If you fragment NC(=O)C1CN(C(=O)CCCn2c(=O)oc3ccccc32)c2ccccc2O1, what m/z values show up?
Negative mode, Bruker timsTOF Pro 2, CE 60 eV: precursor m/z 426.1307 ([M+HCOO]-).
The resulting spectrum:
#mz	Relative	Annotation
118.0282	5.2	C7H4NO-
131.0617	2.9	C8H7N2-
132.0442	2.0	C8H6NO-
134.0247	100.0	C7H4NO2-
134.0608	42.7	C8H8NO-
CCS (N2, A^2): 196.5
